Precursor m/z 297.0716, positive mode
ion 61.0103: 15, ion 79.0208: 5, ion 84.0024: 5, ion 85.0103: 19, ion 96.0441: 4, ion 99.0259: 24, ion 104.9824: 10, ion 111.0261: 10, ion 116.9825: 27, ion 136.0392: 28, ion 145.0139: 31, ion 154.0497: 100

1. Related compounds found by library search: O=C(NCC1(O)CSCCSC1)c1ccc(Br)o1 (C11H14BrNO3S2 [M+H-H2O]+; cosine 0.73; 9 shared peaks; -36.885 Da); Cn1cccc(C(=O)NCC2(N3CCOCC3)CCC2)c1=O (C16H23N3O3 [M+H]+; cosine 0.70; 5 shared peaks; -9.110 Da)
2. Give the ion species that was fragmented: [M+H-H2O]+
3. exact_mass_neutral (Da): 314.0759
4. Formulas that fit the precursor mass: C12H14N2O8 (-0.4 ppm), C13H18N2O3S2 (-3.2 ppm), C11H17F3N2OS2 (+4.6 ppm); 32 CHNOPSFCl formulas within 5 ppm
5. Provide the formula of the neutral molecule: C13H18N2O3S2
6. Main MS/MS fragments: 145.0139 C6H9S2+, 136.0392 C7H6NO2+, 116.9825 C4H5S2+, 99.0259 C5H7S+, 85.0103 C4H5S+
7. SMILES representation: Cn1cccc(C(=O)NCC2(O)CSCCSC2)c1=O
8. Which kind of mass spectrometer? Orbitrap ID-X
9. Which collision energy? NCE 60
